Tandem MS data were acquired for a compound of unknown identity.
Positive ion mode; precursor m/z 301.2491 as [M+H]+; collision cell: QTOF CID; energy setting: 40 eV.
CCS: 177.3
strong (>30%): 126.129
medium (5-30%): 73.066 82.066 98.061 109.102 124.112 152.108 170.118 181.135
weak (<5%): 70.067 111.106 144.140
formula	C16H32N2O3
smiles	O1C(C)(C)CN(C(=O)NCC(OC)C(C)(C)C)CC1(C)C
